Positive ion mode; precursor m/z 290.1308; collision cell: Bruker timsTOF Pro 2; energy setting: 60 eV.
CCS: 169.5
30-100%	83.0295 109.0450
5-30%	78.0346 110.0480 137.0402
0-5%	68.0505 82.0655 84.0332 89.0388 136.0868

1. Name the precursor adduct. [M+H]+
2. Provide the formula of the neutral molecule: C15H16FN3O2
3. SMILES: n1nc(C)n(C2CC2)c1COC(=O)c1cc(C)cc(F)c1
